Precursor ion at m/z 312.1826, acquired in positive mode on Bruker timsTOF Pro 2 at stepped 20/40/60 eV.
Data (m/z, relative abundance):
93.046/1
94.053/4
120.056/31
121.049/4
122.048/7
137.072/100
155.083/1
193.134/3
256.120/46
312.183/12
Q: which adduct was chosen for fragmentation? [M+H]+. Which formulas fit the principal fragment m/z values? 256.120 C13H14N5O+, 137.072 C7H9N2O+, 120.056 C6H6N3+. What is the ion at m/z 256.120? C13H14N5O+. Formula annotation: C17H21N5O. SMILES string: CC(C)c1cc(C(=O)Nc2ccncc2C#N)nn1C(C)(C)C.
